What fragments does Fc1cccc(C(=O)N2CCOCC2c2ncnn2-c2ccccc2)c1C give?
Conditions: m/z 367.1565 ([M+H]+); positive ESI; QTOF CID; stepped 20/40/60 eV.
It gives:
mass/charge  Intensity
137.0404  100
109.0459  46
367.1569  32
83.0304  6
146.0721  5
Ion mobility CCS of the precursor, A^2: 182.6
